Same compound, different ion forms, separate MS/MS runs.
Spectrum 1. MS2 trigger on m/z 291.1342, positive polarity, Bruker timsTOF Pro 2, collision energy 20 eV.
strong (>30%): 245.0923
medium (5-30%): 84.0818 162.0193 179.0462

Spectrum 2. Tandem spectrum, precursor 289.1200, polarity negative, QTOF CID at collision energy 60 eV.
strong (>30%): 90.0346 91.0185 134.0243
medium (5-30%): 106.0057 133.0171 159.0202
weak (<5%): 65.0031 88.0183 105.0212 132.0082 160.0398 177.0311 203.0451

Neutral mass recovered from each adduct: 290.1269 from 291.1342 as [M+H]+, 290.1273 from 289.1200 as [M-H]-.
Q: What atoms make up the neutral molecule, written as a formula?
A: C15H18N2O4
Q: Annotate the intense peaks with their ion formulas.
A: from the [M+H]+ precursor, 245.0923 C13H13N2O3+; 179.0462 C8H7N2O3+; 162.0193 C8H4NO3+; 84.0818 C5H10N+
Q: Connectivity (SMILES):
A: CCOC1CCCC1NC(=O)c1cccc2oc(=O)[nH]c12
